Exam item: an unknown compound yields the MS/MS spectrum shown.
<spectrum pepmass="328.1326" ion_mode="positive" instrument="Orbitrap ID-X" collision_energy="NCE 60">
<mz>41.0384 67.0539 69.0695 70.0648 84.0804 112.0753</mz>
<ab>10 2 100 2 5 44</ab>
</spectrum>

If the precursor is [M+H]+, then M = 328.1326 - 1.0073 = 327.1253 Da.
26 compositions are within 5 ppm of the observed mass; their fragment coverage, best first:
C14H21N3O4S +0.1 ppm, 100%
C12H15F2N7O2 -0.6 ppm, 100%
C14H18F5NO2 -1.4 ppm, 100%
C22H17NO2 -1.9 ppm, 100%
C14H21N3O4S and C22H17NO2 explain the fragments about equally well. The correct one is C14H21N3O4S (+0.1 ppm, RDBE 6).
Key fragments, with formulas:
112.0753 C6H10NO+, loss of C8H12N2O3S
84.0804 C5H10N+, loss of C9H12N2O4S; tetrahydropyridinium (piperidine type)
69.0695 C5H9+, loss of C9H13N3O4S
41.0384 C3H5+, loss of C11H17N3O4S
Substructure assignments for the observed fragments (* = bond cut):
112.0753 *C(=O)N1CCCCC1
84.0804 *N1CCCCC1
69.0695 *CCCCC*
Verdict: CN(C)S(=O)(=O)Nc1cccc(OC(=O)N2CCCCC2)c1 (formula C14H21N3O4S).
